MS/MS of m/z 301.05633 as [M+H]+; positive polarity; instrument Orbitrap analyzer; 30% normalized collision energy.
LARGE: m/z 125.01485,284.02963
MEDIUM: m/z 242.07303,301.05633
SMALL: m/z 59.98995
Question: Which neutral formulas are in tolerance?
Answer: C16H13ClN2S (+0.9 ppm), C15H15Cl2FO (+2.2 ppm), C7H17N4O3PS2 (+3.6 ppm); 30 CHNOPSFCl formulas within 5 ppm
Question: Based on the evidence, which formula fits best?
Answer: C16H13ClN2S
Question: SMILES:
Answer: c1cccc2c1c(C(N)=S)cn2Cc1ccc(Cl)cc1
